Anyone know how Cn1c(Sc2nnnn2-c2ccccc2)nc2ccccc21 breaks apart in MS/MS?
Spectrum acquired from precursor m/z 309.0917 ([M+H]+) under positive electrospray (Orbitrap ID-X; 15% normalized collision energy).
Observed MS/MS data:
strong (>30%): 164.0401 [C8H8N2S+]
medium (5-30%): 163.0324 [C8H7N2S+] 117.0443 [C7H5N2+]
